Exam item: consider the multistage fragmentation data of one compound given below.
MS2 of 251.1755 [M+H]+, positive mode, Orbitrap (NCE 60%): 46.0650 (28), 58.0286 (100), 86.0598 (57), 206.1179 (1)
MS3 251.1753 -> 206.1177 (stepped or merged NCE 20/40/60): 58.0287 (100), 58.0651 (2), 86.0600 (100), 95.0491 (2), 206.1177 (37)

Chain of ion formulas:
C14H23N2O2+ -(C2H7N)-> C12H16NO2+
FORMULA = C14H22N2O2
CLASS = Phenoxy compounds
SMILES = CCN(C)C(=O)Oc1cccc(C(C)N(C)C)c1
NAME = rivastigmine
